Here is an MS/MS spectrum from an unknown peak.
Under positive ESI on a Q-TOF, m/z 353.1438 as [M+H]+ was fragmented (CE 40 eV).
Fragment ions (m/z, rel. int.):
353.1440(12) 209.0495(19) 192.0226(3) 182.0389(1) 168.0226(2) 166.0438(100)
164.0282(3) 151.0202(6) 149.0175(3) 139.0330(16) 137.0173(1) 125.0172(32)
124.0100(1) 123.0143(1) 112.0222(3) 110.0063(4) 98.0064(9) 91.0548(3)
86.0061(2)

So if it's [M+H]+, the molecule itself is 353.1438 - 1.0073 = 352.1365 Da.
77 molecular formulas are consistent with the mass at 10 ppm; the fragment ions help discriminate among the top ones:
C16H21FN4O2S -1.1 ppm, 99%
C11H22ClFN8S +1.3 ppm, 95%
C19H20N4OS +2.1 ppm, 99%
C9H18F2N10OS +3.2 ppm, 98%
Tied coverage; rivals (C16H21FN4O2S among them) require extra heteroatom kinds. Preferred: C19H20N4OS, +2.1 ppm, RDBE 12.
Reading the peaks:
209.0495 C8H9N4OS+, loss of C11H12
166.0438 C7H8N3S+, loss of C12H13NO
139.0330 C6H7N2S+, loss of C13H14N2O
125.0172 C5H5N2S+, loss of C14H16N2O
Likely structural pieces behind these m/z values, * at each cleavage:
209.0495 *NC(=O)c1cnc(-c2cnn(C)c2)s1
166.0438 *c1cnc(-c2cnn(C)c2)s1
So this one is 2-(1-methyl-1H-pyrazol-4-yl)-N-[(1R,2S)-2-phenylcyclopentyl]-1,3-thiazole-5-carboxamide, C19H20N4OS, with SMILES Cn1cc(-c2ncc(C(=O)NC3CCCC3c3ccccc3)s2)cn1.
